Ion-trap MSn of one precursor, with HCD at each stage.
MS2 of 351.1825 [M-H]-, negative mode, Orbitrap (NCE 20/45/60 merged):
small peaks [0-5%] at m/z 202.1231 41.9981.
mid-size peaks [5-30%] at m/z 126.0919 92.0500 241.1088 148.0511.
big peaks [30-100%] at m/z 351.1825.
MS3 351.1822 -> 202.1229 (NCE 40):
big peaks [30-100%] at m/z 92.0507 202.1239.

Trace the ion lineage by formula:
C20H23N4O2- -(C7H7N3O)-> C13H16NO-
State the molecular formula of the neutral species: C20H24N4O2
Report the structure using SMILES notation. C1CCc2cc(NC(=O)c3cccc(NC(=O)C4CCCCC4)c3)nn21
